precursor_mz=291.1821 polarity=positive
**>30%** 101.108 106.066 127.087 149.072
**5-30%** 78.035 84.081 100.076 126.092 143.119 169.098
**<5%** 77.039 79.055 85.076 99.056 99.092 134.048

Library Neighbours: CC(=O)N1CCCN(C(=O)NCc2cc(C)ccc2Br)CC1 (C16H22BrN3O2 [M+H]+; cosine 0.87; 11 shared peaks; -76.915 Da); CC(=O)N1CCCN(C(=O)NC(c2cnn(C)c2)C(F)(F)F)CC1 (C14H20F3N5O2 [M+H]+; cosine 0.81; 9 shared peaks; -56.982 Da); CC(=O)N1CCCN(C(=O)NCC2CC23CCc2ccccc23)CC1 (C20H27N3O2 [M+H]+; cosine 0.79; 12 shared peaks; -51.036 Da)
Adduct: [M+H]+
Formula: C15H22N4O2
Smiles: CC(=O)N1CCCN(C(=O)NC(C)c2cccnc2)CC1
Instrument: Bruker timsTOF Pro 2
Collision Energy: 40 eV
Ccs: 235.1
